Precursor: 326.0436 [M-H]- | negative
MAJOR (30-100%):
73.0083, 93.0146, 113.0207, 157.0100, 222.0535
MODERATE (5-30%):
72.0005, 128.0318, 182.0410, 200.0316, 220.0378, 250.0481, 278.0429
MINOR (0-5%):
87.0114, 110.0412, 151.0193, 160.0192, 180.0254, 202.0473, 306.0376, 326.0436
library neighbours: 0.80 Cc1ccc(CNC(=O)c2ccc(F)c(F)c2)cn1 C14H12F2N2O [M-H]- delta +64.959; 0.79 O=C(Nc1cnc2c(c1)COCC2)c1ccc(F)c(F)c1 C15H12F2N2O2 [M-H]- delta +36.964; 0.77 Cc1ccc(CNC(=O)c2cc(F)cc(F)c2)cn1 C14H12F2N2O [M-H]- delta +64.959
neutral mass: 327.0519
candidate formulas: C18H8F3NO2 (+0.5 ppm), C15H9F4NO3 (-3.0 ppm), C7H17Cl2F2N5OS (+3.0 ppm), C12H13N3O6S (-5.0 ppm); 45 CHNOPSFCl formulas within 5 ppm
formula: C15H9F4NO3
smiles: O=C(COC(=O)c1ccc(F)cc1F)Nc1cc(F)cc(F)c1
instrument: Orbitrap ID-X, MSn scans merged into one pseudo-MS2
collision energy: merged NCE 20/30/40/60
